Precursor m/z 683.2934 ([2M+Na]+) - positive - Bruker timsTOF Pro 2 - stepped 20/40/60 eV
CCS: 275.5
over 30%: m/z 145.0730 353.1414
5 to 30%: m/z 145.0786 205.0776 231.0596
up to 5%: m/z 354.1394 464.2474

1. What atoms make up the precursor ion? C34H44N8NaO2S2+
2. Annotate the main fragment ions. 353.1414 C17H22N4NaOS+, 205.0776 C9H14N2NaS+, 145.0730 C7H10N2Na+
3. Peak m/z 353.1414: C17H22N4NaOS+
4. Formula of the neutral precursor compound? C17H22N4OS
5. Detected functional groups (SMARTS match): urea; pyridine; thiazole
6. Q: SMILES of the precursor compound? O=C(NCCc1ccccn1)Nc1nc2c(s1)CCCCCC2
